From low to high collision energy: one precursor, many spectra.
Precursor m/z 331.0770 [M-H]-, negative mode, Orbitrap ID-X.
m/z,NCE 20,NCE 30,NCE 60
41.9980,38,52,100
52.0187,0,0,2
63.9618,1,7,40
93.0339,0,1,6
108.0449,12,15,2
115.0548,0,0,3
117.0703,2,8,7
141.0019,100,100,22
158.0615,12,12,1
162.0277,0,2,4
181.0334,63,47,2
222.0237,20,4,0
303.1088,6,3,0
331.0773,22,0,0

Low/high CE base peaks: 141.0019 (C6H5O2S-) / 41.9980 (CNO-).
- Which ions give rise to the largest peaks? 222.0237 C10H8NO3S-; 181.0334 C9H9O2S-; 158.0615 C10H8NO-; 141.0019 C6H5O2S-; 108.0449 C6H6NO-; 63.9618 O2S-; 41.9980 CNO-
- Which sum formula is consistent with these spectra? C16H16N2O4S
- Which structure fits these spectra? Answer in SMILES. c1cccc2c1C(C(=O)NOCc1cccnc1)CCS2(=O)=O
